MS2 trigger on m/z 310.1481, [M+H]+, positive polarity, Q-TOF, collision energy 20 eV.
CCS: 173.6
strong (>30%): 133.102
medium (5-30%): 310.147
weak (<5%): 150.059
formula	C16H23NO3S
fragments	150.059 C5H12NO2S+, 133.102 C10H13+
smiles	Cc1cc(C)c(CC(=O)NC2CCS(=O)(=O)C2C)c(C)c1
name	N-[(2S,3S)-2-methyl-1,1-dioxo-1lambda6-thiolan-3-yl]-2-(2,4,6-trimethylphenyl)acetamide
